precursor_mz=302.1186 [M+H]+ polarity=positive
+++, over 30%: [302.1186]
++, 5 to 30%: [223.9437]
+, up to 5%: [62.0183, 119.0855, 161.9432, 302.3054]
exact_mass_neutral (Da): 301.1114
Candidate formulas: C17H16FNO3 (-0.3 ppm), C11H22Cl2FN3O (-3.6 ppm), C12H20ClN5S (-4.9 ppm); 22 CHNOPSFCl formulas within 5 ppm
Deduce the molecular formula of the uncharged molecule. C17H16FNO3
Substructure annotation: ketone; benzene ring; pyridine; aryl fluoride
Which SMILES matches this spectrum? CC1(C)CC(=O)c2c(O)cc(=O)n(-c3ccc(F)cc3)c2C1
Which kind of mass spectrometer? Orbitrap ID-X
Which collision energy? 20% (normalized)
